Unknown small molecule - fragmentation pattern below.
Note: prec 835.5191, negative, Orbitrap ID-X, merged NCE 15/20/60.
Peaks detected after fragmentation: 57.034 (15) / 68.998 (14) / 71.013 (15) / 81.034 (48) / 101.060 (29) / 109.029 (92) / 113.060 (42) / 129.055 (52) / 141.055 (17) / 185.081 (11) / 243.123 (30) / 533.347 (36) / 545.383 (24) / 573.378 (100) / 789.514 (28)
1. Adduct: [M+HCOO]-
2. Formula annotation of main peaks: 573.378 C34H53O7-, 129.055 C6H9O3-, 109.029 C6H5O2-
3. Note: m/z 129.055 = C6H9O3-
4. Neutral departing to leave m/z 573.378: C12H22O6
5. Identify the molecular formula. C45H74O11
6. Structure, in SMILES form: CCC1C=CC=CCC(C)C(O)C(C)(O)C(=O)C(C)C(O)C(C)C(=O)C(C)C(O)C(C)C=CC(=O)OC2C(C)C(CC1)OC1(CCC(C)C(CC(C)O)O1)C2C
7. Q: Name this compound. Oligomycin A
